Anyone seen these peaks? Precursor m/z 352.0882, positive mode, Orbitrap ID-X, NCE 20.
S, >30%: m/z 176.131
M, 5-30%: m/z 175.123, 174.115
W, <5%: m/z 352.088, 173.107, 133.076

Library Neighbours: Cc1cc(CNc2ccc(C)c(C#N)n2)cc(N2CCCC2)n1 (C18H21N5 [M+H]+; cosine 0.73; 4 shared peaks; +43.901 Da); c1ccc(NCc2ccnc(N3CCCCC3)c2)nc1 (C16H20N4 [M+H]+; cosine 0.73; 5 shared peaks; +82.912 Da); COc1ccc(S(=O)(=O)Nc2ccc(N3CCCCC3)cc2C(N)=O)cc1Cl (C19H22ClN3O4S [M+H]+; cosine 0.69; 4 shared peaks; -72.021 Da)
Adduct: [M+H]+
Neutral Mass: 351.0808
Formula: C16H18ClN3O2S
Fragments: 176.131 C11H16N2+, 175.123 C11H15N2+, 174.115 C11H14N2+
Smiles: CC1CN(C)c2ccccc2N(S(=O)(=O)c2cncc(Cl)c2)C1
